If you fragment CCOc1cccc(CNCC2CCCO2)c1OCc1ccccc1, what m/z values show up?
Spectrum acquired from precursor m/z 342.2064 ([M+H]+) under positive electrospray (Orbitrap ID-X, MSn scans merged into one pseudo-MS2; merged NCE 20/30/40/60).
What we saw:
```text
[51.023,12]
[65.038,25]
[91.054,56]
[105.070,37]
[150.046,17]
[152.062,100]
[163.054,30]
[165.070,60]
[167.085,82]
[176.062,28]
[195.080,46]
[241.122,18]
```
